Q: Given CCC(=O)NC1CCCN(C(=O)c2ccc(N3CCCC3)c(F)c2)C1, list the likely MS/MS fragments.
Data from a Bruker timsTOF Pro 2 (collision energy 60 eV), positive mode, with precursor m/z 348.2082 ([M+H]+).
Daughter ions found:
small, <5%:
162.0720 149.0645 135.0483
medium, 5-30%:
109.0457 116.0504 136.0569 144.0812 95.0300 110.0421
large, >30%:
164.0875 192.0829 122.0412
CCS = 187.1
